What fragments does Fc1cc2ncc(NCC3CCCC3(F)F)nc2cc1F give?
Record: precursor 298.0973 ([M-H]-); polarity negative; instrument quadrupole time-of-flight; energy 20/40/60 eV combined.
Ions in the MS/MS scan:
138.016	2
153.027	5
180.039	21	C8H4F2N3-
192.038	3	C9H4F2N3-
193.046	18
230.054	3	C12H6F2N3-
258.086	23	C14H10F2N3-
278.092	100	C14H11F3N3-
298.097	72	C14H12F4N3-
